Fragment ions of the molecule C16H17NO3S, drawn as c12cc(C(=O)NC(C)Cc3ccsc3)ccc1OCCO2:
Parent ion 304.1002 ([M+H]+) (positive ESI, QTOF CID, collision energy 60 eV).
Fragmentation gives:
- intense: 97.011 107.013 135.044 163.040
- moderate: 77.039 79.054 91.054 125.042
